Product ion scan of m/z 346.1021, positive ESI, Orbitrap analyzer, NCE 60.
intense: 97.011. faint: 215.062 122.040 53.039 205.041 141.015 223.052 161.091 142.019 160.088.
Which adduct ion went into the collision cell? [M+H]+
Monoisotopic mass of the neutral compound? 345.0947
Ion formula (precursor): C17H17FN3O2S+
Assigned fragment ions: 215.062 C12H8FN2O+; 97.011 C5H5S+
Note: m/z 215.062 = C12H8FN2O+
What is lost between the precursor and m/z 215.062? C5H9NOS
Identify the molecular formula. C17H16FN3O2S
Equivalents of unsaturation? 11
What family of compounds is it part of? Organoheterocyclic compounds > Azoles > Pyrazoles
What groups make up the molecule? amide; benzene ring; thiophene; pyrazole; aryl fluoride
Structure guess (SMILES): n1(-c2ccc(F)cc2)cc(OCC)c(C(=O)NCc2cccs2)n1
